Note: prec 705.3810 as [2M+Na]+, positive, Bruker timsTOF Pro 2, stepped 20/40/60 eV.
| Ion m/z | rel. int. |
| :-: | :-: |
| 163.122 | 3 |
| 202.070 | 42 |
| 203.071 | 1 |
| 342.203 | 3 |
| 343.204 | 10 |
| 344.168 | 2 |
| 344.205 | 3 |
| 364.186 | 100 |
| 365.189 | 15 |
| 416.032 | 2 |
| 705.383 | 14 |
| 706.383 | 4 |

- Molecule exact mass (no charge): 341.1964
- Molecular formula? C17H23N7O
- Write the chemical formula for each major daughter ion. 364.186 C17H23N7NaO+; 202.070 C7H9N5NaO+; 163.122 C10H15N2+
- rdbe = 10
- Report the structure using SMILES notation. CC1(C)CN(C(=O)c2nc3n(n2)CCCN3)C1c1nccn1C1CC1
